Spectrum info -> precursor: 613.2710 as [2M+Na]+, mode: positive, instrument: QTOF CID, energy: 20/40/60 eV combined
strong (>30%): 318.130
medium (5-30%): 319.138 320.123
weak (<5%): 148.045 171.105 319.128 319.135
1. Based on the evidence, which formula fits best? C15H21NO5
2. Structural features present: amide, methoxy
3. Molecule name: N-[(2,6-dimethyloxan-4-yl)methyl]-5-methoxy-4-oxo-4H-pyran-2-carboxamide
4. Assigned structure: COc1coc(C(=O)NCC2CC(C)OC(C)C2)cc1=O
